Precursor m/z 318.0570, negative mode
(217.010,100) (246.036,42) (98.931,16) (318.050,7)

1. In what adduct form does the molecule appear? [M-H]-
2. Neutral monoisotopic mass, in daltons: 319.0645
3. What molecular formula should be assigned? C13H18ClNO4S
4. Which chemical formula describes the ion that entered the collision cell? C13H17ClNO4S-
5. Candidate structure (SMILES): CC(C)c1ccc(Cl)c(S(=O)(=O)N(C)C(C)C(=O)O)c1
6. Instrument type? Orbitrap ID-X
7. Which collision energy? 30% (normalized)
